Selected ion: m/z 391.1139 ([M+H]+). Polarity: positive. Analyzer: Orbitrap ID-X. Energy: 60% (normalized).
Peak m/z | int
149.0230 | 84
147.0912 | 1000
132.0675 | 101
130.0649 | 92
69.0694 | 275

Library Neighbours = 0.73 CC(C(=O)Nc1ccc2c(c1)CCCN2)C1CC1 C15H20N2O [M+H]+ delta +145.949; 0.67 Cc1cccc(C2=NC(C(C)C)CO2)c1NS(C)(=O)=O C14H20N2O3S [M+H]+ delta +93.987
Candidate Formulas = C21H21Cl2FN2 (+0.1 ppm), C19H22N2O3S2 (-1.4 ppm), C10H21F2N6O4PS (+4.0 ppm), C19H19FN2O4S (+4.3 ppm); 81 CHNOPSFCl formulas within 5 ppm
Formula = C19H22N2O3S2
Smiles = O=C(Nc1ccc2c(c1)CCCN2S(=O)(=O)c1cccs1)C1CCCC1
